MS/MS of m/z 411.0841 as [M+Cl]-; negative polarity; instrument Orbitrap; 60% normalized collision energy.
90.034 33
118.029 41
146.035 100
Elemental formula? C18H15F3N4O2. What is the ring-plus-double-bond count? 12. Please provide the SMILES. O=C(CCCn1nnc2ccccc2c1=O)Nc1ccc(C(F)(F)F)cc1.
